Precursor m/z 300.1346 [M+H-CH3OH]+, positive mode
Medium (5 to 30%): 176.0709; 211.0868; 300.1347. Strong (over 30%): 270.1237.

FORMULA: C17H21N3O4
NEUTRAL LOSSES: CH2O (formaldehyde) to 270.1237
GROUPS: amide, methoxy, benzene ring
SMILES: COC1(c2noc(-c3ccc(CNC(C)=O)cc3)n2)CCOCC1
INSTRUMENT: Bruker timsTOF Pro 2
COLLISION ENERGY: 20 eV
CCS: 173.7
